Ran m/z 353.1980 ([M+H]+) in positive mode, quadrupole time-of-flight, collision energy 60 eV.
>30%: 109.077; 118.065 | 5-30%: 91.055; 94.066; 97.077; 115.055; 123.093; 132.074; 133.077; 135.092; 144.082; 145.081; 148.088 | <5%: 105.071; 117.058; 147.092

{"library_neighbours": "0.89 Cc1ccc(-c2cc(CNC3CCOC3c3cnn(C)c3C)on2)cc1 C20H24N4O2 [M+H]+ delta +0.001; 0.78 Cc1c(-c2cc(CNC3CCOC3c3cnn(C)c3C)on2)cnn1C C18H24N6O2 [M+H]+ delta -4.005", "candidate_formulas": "C20H24N4O2 (+2.3 ppm), C17H28ClF3N2 (+4.0 ppm), C14H26F2N4O4 (-4.2 ppm); 40 CHNOPSFCl formulas within 10 ppm", "formula": "C20H24N4O2", "precursor_ion": "C20H25N4O2+", "fragments": "118.065 C8H8N+; 109.077 C6H9N2+; 91.055 C7H7+", "smiles": "c1(C2OCCC2NCc2cc(-c3ccc(C)cc3)no2)cn(C)nc1C"}
